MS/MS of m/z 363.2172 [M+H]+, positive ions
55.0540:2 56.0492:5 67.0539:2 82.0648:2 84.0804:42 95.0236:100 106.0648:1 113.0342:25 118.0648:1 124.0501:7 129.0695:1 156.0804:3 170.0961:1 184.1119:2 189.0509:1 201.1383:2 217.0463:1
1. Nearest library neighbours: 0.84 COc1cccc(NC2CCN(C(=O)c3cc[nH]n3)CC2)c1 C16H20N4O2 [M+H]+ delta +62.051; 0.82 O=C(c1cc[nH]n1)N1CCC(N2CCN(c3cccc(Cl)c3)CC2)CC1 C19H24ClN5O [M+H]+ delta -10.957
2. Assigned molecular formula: C22H26N4O
3. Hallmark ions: 84.0804 = tetrahydropyridinium (piperidine type)
4. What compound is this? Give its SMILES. O=C(c1ccnn1C1CCCC1)N1CCC(c2c[nH]c3ccccc23)CC1
5. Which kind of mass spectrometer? Orbitrap ID-X
6. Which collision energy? NCE 60
